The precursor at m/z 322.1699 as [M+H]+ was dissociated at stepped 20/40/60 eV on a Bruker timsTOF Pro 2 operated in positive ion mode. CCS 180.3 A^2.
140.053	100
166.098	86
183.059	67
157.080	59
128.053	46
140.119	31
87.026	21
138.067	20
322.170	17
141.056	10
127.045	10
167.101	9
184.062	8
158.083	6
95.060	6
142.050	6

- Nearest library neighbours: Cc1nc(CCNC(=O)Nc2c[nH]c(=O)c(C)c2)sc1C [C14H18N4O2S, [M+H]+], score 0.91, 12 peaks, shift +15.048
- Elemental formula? C15H23N5OS
- Main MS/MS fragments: 183.059 C8H11N2OS+; 166.098 C8H12N3O+; 157.080 C7H13N2S+; 140.053 C7H10NS+; 128.053 C6H10NS+
- Best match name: 1-[2-(4,5-dimethyl-1,3-thiazol-2-yl)ethyl]-3-(1-ethyl-3,5-dimethyl-1H-pyrazol-4-yl)urea
- Structure, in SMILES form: CCn1nc(C)c(NC(=O)NCCc2nc(C)c(C)s2)c1C
